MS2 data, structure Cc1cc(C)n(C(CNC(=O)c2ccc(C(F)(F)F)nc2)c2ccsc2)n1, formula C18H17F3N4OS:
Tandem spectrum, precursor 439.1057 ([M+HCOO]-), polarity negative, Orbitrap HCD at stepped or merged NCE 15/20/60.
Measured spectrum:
m/z = 393.1001, rel = 100
m/z = 95.0608, rel = 83
m/z = 146.0216, rel = 38
m/z = 41.9980, rel = 9
m/z = 150.0011, rel = 8
m/z = 44.9977, rel = 3
m/z = 122.0063, rel = 3
m/z = 297.0308, rel = 3
m/z = 191.0640, rel = 3
m/z = 189.0273, rel = 2
